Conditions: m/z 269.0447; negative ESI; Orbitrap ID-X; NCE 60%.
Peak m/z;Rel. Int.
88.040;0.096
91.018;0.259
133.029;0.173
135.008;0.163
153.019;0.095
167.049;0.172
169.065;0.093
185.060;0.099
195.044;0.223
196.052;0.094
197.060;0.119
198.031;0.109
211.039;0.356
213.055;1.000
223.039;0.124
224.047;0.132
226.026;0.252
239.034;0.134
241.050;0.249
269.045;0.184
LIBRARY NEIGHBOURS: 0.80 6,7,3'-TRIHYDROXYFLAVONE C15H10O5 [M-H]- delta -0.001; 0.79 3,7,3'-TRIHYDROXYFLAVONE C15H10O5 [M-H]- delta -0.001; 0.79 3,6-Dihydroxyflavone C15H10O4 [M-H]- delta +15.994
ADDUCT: [M-H]-
FORMULA: C15H10O5
CLASS: Isoflavonoids
GROUPS: phenol; benzene ring
NAME: 3',4',7-Trihydroxyisoflavone
SMILES: Oc1cc(-c2coc3cc(O)ccc3c2=O)ccc1O
MAIN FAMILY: Fabaceae
